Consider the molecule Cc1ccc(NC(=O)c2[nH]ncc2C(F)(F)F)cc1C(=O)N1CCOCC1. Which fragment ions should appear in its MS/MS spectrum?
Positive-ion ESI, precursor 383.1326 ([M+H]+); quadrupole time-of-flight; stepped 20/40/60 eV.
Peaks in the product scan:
**s > 30 %** 296.0646 [C13H9F3N3O2+]; 383.1333 [C17H18F3N4O3+]; 163.0119 [C5H2F3N2O+]
**m 5–30 %** 106.0656 [C7H8N+]; 248.0631 [C12H8F2N3O+]; 276.0581 [C13H8F2N3O2+]; 268.0696 [C12H9F3N3O+]; 134.0603 [C8H8NO+]
